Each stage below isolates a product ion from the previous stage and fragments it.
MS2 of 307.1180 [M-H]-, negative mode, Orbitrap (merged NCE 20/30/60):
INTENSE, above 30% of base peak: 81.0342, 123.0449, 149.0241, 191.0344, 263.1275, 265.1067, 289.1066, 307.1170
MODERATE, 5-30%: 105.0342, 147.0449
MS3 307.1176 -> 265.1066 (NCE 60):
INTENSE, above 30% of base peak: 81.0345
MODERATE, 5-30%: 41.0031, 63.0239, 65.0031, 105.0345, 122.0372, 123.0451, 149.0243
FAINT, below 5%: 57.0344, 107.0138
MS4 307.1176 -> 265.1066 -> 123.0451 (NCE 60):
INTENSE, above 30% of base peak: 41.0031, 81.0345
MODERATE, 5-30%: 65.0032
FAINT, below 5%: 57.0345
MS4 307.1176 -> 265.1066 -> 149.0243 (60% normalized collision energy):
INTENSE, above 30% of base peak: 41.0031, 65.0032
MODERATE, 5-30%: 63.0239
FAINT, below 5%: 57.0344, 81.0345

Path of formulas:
C16H19O6- -(C2H2O)-> C14H17O5-
State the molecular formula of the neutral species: C16H20O6. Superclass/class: Phenylpropanoids and polyketides / Macrolides and analogues. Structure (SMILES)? CC1CCCC(O)CC(=O)c2c(O)cc(O)cc2CC(=O)O1.
